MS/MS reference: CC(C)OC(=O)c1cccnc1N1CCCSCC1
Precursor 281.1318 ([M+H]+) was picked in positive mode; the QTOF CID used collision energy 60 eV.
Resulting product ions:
  78.034:0.89
  92.050:0.31
  106.029:1.00
  119.061:0.28
  133.040:0.82
  147.056:0.90
  161.071:0.24
  165.012:0.19
